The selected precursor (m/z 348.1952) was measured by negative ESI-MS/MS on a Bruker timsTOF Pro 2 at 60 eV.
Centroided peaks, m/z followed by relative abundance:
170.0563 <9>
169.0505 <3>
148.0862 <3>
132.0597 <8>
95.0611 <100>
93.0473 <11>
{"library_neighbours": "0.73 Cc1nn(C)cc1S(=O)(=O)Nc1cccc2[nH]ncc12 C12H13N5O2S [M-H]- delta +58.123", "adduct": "[M-H]-", "neutral_mass": "349.2015", "formula": "C19H23N7", "smiles": "Cc1cc(C)n(-c2cncc(NCc3ccnc(N4CCCC4)c3)n2)n1"}
